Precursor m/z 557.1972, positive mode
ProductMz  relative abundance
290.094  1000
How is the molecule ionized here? [2M+Na]+. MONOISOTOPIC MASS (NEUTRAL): 267.1041. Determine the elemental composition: C12H17N3O2S. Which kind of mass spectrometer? Bruker timsTOF Pro 2. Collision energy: 40 eV. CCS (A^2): 236.5.
